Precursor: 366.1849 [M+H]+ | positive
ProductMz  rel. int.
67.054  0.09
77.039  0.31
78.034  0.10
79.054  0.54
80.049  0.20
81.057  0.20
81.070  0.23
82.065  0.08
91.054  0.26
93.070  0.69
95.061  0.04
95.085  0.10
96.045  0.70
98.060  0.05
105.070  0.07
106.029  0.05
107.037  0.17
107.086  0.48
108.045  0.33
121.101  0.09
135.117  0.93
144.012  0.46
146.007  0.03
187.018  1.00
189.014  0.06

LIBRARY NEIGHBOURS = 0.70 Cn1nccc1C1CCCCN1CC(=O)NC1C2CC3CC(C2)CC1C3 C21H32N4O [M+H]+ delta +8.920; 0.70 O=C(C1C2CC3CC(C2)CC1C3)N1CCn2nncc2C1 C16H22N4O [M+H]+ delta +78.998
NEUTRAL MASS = 365.1773
CANDIDATE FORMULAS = C18H27N3O3S (+0.9 ppm), C23H24FNO2 (-4.1 ppm), C19H28NO4P (+5.6 ppm), C14H28F4NO3P (+9.1 ppm); 52 CHNOPSFCl formulas within 10 ppm
FORMULA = C18H27N3O3S
SMILES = Cn1cc(S(N)(=O)=O)cc1C(=O)NCCC12CC3CC(CC(C3)C1)C2
INSTRUMENT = Bruker timsTOF Pro 2
COLLISION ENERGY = 60 eV
CCS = 199.3
